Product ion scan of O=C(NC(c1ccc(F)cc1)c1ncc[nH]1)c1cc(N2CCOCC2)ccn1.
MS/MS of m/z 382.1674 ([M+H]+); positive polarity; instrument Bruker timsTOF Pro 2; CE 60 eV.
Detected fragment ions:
**TALL (> 30 %)** 148.0561; 163.0871 [C9H11N2O+]; 175.0671 [C10H8FN2+]
**MEDIUM (5–30 %)** 92.0497; 121.0450; 128.0499 [C9H6N+]; 135.0923; 174.0593 [C10H7FN2+]; 181.0971
**SHORT (≤ 5 %)** 80.0500 [C5H6N+]; 101.0388; 106.0654 [C7H8N+]; 107.0610; 119.0607 [C7H7N2+]; 133.0766 [C8H9N2+]; 134.0406 [C8H5FN+]; 135.0534; 137.0718; 155.0606 [C10H7N2+]; 208.1083 [C10H14N3O2+]
CCS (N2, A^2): 199.0
